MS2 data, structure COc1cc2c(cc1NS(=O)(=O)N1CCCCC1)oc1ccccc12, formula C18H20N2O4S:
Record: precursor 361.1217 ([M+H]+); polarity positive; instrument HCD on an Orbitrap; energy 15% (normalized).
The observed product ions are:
strong (>30%): 212.0705
medium (5-30%): 213.0783 184.0757
